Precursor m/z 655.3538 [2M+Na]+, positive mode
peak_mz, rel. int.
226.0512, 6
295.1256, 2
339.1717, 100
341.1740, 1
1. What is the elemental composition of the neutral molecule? C15H28N2O3S
2. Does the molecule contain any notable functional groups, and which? sulfone; urea
3. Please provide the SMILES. CN(C(=O)NCCS(=O)(=O)CC1CCC1)C1CCCCC1
4. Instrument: Bruker timsTOF Pro 2
5. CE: 40 eV
6. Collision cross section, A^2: 251.7
